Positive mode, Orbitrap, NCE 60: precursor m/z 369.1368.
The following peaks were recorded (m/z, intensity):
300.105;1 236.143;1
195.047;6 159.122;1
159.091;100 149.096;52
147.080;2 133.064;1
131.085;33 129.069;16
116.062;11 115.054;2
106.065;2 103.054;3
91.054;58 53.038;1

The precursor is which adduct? [M+H]+
Predicted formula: C19H20N4O2S
Annotated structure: O=S(=O)(Nc1ccc(Cn2cncn2)cc1)c1ccc2c(c1)CCCC2
What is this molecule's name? N-{4-[(1H-1,2,4-TRIAZOL-1-YL)METHYL]PHENYL}-5,6,7,8-TETRAHYDRONAPHTHALENE-2-SULFONAMIDE
